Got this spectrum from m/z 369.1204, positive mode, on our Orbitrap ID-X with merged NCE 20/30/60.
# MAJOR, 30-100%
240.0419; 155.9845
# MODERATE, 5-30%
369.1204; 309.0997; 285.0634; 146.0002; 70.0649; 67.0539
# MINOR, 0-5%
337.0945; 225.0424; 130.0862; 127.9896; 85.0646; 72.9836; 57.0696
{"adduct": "[M+H]+", "neutral_mass": "368.1139", "precursor_ion": "C17H22ClN2O5+", "fragments": "309.0997 C15H18ClN2O3+, 285.0634 C12H14ClN2O4+, 240.0419 C11H11ClNO3+, 155.9845 C6H3ClNO2+, 130.0862 C6H12NO2+, 85.0646 C5H9O+, 70.0649 C4H8N+, 67.0539 C5H7+", "diagnostic_ions": "70.0649 = pyrrolinium (proline/pyrrolidine immonium), 57.0696 = butyl cation", "formula": "C17H21ClN2O5", "rdbe": "8", "groups": "ester; amide; methoxy; pyridine; pyrrolidine; aryl chloride", "smiles": "COC(=O)C1CCCN1C(=O)c1cnc(OC2CCOCC2)c(Cl)c1"}
